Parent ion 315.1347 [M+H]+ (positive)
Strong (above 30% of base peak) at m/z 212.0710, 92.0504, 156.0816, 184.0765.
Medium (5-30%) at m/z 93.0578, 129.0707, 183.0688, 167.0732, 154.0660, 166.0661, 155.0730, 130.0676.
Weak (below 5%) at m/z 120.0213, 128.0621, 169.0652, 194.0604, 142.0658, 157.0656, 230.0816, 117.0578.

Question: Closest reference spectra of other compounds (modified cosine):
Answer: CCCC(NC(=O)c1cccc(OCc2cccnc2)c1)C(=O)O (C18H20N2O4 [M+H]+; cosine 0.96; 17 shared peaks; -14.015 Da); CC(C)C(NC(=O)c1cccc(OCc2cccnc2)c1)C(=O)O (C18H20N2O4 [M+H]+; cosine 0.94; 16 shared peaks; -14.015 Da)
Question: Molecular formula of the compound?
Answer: C17H18N2O4
Question: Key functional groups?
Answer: carboxylic acid; amide; benzene ring; pyridine
Question: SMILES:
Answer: CCC(NC(=O)c1cccc(OCc2cccnc2)c1)C(=O)O
Question: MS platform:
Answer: Bruker timsTOF Pro 2
Question: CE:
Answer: 40 eV
Question: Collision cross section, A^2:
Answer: 168.3
